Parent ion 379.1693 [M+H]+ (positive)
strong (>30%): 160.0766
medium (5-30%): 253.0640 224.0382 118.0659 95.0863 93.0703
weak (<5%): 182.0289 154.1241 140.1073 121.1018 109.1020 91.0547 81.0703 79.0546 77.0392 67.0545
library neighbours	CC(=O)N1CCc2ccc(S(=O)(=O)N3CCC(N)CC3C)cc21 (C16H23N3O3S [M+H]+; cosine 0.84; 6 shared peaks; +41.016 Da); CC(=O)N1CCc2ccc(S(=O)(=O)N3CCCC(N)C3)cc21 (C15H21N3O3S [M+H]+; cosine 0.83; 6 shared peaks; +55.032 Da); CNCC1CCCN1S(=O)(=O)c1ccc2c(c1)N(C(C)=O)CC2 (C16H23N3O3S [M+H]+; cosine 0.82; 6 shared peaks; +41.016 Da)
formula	C19H26N2O4S
fragments	253.0640 C11H13N2O3S+, 224.0382 C10H10NO3S+, 160.0766 C10H10NO+, 118.0659 C8H8N+, 95.0863 C7H11+
rdbe	8
groups	amide, sulfonamide, benzene ring, pyrrolidine
smiles	CC(=O)N1CCc2ccc(S(=O)(=O)N3CCC4(CCOCC4)C3C)cc21
name	1-[6-({1-methyl-8-oxa-2-azaspiro[4.5]decan-2-yl}sulfonyl)-2,3-dihydro-1H-indol-1-yl]ethan-1-one
instrument	Bruker timsTOF Pro 2
collision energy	40 eV
ccs	187.6
